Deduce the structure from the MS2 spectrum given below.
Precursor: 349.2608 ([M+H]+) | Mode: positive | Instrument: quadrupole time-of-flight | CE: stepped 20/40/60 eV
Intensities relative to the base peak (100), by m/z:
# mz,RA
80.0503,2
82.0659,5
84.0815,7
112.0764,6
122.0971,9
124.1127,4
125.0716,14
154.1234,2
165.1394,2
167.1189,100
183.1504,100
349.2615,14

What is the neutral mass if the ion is [M+H]+? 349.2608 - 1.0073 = 348.2535 Da.
Formula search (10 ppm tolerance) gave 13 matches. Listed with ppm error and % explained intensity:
C16H33FN4O3 -0.4 ppm, 49%
C17H37N2O3P -1.9 ppm, 50%
C19H32N4O2 +2.9 ppm, 99%
C12H29FN10O +7.3 ppm, 99%
Tie-break: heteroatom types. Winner C19H32N4O2 (+2.9 ppm, RDBE 6); runner-up C12H29FN10O needs more element kinds.
What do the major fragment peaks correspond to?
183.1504 C10H19N2O+, loss of C9H14N2O
167.1189 C9H15N2O+, loss of C10H18N2O
125.0716 C6H9N2O+, loss of C13H24N2O
124.1127 C8H14N+, loss of C11H19N3O2
122.0971 C8H12N+, loss of C11H21N3O2
112.0764 C6H10NO+, loss of C13H23N3O
84.0815 C5H10N+, loss of C14H23N3O2; tetrahydropyridinium (piperidine type)
82.0659 C5H8N+, loss of C14H25N3O2
Taken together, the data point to O=C(NCC1CC1)C1CCCN(C(=O)NCC2CCN(C3CC3)C2)C1 (C19H32N4O2).
